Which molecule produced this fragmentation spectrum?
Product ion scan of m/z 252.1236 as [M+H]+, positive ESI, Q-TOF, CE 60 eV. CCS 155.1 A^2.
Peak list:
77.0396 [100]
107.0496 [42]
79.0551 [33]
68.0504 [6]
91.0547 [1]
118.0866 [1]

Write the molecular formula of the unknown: C13H17NO4
Which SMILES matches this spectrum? COC1CN(C(=O)Cc2ccccc2O)CC1O
